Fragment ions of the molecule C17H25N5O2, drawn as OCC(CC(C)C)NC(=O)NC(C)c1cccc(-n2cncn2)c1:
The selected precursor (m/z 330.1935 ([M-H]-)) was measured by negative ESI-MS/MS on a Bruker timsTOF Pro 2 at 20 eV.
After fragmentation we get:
142.0876 / 100 "C7H12NO2-", 330.1933 / 24 "C17H24N5O2-", 213.0790 / 13 "C11H9N4O-", 144.0561 / 7 "C8H6N3-", 186.0679 / 6 "C10H8N3O-"
